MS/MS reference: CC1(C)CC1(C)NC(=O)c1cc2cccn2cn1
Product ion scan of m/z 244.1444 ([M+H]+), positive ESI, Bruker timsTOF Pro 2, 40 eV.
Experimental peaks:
M/Z;Int.;Annotation
117.046;1.000;C7H5N2+
145.041;0.259;C8H5N2O+
90.034;0.127;C6H4N+
Collision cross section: 155.0
